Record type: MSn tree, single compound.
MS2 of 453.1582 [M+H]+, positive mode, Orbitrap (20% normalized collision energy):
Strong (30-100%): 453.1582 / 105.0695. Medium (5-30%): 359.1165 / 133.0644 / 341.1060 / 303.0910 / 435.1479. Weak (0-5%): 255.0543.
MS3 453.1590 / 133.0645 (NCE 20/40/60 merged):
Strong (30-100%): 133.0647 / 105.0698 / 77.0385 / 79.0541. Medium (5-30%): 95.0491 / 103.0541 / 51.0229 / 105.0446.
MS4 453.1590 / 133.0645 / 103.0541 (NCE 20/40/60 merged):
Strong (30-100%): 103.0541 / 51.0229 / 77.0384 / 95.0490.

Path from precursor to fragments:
C23H25N4O4S+, minus C14H16N4O3S gives C9H9O+, minus CH2O gives C8H7+
{"formula": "C23H24N4O4S", "smiles": "Cn1c(=O)[nH]c(=O)c2c1nc(SCCc1ccccc1)n2CC(O)COc1ccccc1"}
